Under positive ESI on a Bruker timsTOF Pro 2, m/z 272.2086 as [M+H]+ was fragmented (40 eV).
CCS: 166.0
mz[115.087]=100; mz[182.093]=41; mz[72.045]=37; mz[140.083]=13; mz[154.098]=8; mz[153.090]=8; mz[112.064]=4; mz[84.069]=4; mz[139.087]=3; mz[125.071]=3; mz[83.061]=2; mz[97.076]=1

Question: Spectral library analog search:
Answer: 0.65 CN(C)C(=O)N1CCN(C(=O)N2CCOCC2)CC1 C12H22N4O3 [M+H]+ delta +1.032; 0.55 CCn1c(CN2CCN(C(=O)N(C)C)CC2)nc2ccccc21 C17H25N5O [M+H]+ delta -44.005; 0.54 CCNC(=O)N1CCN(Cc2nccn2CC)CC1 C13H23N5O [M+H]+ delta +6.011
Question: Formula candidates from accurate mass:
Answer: C12H25N5O2 (+1.8 ppm)
Question: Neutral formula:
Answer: C12H25N5O2
Question: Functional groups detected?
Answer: tertiary amine, urea, piperazine
Question: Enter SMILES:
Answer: CN(C)C(=O)NCCN1CCN(C(=O)N(C)C)CC1
